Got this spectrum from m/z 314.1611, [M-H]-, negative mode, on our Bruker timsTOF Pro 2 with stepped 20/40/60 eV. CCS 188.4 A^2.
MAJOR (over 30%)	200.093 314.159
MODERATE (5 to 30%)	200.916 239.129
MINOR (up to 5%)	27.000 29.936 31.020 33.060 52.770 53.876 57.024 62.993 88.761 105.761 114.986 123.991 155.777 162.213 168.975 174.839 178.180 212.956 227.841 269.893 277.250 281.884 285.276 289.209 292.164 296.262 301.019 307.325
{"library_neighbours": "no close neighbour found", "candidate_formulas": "C11H21F4N5O (+0.5 ppm), C16H21N5O2 (-3.6 ppm), C9H26N5O5P (+3.9 ppm); 24 CHNOPSFCl formulas within 10 ppm", "formula": "C16H21N5O2", "fragments": "239.129 C14H15N4-, 200.093 C10H10N5-", "groups": "alcohol", "smiles": "OC1CC(Nc2ccc3nnc(C4CC4)n3n2)C12CCOCC2"}
